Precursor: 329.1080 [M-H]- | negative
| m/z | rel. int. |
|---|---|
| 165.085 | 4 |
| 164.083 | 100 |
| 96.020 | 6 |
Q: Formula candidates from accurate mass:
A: C16H24ClO3P (+0.4 ppm), C16H18N4O2S (+0.7 ppm), C14H20FN2O4P (+2.4 ppm); 64 CHNOPSFCl formulas within 10 ppm
Q: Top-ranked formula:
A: C16H18N4O2S
Q: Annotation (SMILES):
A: COc1cccc(-c2nsc(NC(=O)N3CCC=C(C)C3)n2)c1
Q: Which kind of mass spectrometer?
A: Bruker timsTOF Pro 2
Q: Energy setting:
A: 40 eV
Q: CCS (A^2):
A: 186.5
